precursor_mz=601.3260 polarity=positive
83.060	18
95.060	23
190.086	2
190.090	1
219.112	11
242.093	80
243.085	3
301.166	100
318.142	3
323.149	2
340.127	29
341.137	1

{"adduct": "[2M+H]+", "formula": "C16H20N4O2", "fragments": "301.166 C16H21N4O2+, 242.093 C13H12N3O2+, 219.112 C12H15N2O2+, 95.060 C5H7N2+, 83.060 C4H7N2+", "smiles": "CCCNC(=O)c1cccc(C(=O)NCc2cnn(C)c2)c1", "instrument": "Bruker timsTOF Pro 2", "collision_energy": "40 eV", "ccs": "239.7"}
